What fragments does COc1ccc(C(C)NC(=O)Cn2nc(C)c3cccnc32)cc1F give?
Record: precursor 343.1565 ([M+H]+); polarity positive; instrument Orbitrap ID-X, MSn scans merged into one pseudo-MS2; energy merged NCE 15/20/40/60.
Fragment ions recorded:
51.023 7
65.039 4
75.023 3 C6H3+
77.039 6 C6H5+
83.029 5 C5H4F+
89.039 4 C7H5+
90.046 5
91.054 5 C7H7+
92.049 4
95.049 14
103.054 23 C8H7+
109.045 39 C7H6F+
110.053 5 C7H7F+
118.041 5
121.045 4 C8H6F+
137.040 4 C8H6FO+
138.048 26 C8H7FO+
146.071 24 C8H8N3+
153.071 100 C9H10FO+
191.093 14 C9H11N4O+
